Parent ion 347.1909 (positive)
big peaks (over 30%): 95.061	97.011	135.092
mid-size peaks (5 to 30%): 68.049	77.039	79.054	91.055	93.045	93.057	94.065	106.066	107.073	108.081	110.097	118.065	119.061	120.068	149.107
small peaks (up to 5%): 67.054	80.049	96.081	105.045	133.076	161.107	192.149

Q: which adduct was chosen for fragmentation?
[M+H]+
Empirical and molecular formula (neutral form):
C18H26N4OS
Tentative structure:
CN(CC1CCCN(C)C1c1cnn(C)c1)C(=O)Cc1cccs1
Instrument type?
Bruker timsTOF Pro 2
Energy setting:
60 eV
Collision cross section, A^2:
178.0
